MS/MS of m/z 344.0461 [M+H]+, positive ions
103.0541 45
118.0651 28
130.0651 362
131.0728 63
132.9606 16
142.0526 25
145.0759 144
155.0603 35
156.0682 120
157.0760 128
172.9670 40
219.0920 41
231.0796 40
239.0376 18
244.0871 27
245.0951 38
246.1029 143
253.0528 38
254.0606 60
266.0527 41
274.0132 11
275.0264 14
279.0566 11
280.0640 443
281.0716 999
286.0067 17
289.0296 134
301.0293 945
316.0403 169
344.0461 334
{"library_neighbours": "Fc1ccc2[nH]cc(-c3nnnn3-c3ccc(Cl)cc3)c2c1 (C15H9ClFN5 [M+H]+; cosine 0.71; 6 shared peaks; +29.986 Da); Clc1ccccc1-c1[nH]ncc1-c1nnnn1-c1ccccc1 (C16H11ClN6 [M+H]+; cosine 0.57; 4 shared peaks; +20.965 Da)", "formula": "C16H11Cl2N5", "fragments": "131.0728 C9H9N+, 130.0651 C9H8N+", "groups": "benzene ring; indole; aryl chloride", "smiles": "Cc1ccc2[nH]cc(-c3nnnn3-c3ccc(Cl)c(Cl)c3)c2c1", "instrument": "Orbitrap ID-X", "collision_energy": "merged NCE 20/30/60"}
